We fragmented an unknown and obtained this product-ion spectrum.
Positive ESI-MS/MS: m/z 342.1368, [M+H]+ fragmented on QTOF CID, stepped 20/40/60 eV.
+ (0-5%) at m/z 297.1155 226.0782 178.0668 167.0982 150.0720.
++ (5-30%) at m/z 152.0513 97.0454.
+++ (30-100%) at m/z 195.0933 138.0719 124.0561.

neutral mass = 341.1288
formula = C17H16FN5O2
rdbe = 12
groups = amide, tertiary amine, benzene ring, pyridine, aryl fluoride
smiles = CN(Cc1nc(-c2ccccn2)no1)C(C(N)=O)c1cccc(F)c1
name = 2-(3-fluorophenyl)-2-[methyl({[3-(pyridin-2-yl)-1,2,4-oxadiazol-5-yl]methyl})amino]acetamide
